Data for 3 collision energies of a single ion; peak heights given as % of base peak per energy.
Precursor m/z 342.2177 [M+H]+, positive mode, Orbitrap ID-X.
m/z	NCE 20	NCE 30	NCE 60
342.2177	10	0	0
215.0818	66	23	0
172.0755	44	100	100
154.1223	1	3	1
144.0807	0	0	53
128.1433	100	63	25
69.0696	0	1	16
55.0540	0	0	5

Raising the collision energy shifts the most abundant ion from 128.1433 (C8H18N+) to 172.0755 (C11H10NO+).
fragments: 215.0818 C12H11N2O2+; 172.0755 C11H10NO+; 144.0807 C10H10N+; 128.1433 C8H18N+; 69.0696 C5H9+
formula: C20H27N3O2
smiles: CC(C)C1CCCN(C(=O)NCc2cc3ccccc3n(C)c2=O)C1
